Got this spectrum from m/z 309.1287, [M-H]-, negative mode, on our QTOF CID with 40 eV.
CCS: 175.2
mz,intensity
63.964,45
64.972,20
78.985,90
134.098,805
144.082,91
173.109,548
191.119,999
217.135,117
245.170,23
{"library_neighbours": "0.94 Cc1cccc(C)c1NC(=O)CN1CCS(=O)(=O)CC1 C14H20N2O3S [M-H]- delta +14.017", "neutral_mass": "310.1351", "formula": "C15H22N2O3S", "precursor_ion": "C15H21N2O3S-", "fragments": "191.119 C11H15N2O-; 173.109 C11H13N2-; 134.098 C9H12N-", "smiles": "Cc1cc(C)c(NC(=O)CN2CCS(=O)(=O)CC2)c(C)c1", "name": "2-(1,1-dioxo-1lambda6-thiomorpholin-4-yl)-N-(2,4,6-trimethylphenyl)acetamide"}
